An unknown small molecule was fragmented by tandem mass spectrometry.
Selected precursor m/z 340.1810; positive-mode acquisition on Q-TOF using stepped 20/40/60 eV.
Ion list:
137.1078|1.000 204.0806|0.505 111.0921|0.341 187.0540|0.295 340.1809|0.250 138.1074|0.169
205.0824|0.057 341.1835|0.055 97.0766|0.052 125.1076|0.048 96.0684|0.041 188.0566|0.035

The [M+H]+ assignment implies a neutral mass of 340.1810 - 1.0073 = 339.1737 Da.
Formula: C15H25N5O2S, +2.4 ppm, RDBE 6 (one of 33 candidates at 10 ppm).
Here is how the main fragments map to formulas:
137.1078 C8H13N2+, loss of C7H13N3O2S
125.1076 C7H13N2+, loss of C8H13N3O2S
111.0921 C6H11N2+, loss of C9H15N3O2S
97.0766 C5H9N2+, loss of C10H17N3O2S
96.0684 C5H8N2+, loss of C10H18N3O2S
Structural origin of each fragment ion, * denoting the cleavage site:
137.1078 *C(C)c1c(C)nn(C)c1C
125.1076 *c1c(C)nn(CC)c1C
111.0921 *c1c(C)nn(C)c1C
Structure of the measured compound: 1-ethyl-3,5-dimethyl-N-[1-(1,3,5-trimethyl-1H-pyrazol-4-yl)ethyl]-1H-pyrazole-4-sulfonamide, C15H25N5O2S, CCn1nc(C)c(S(=O)(=O)NC(C)c2c(C)nn(C)c2C)c1C.
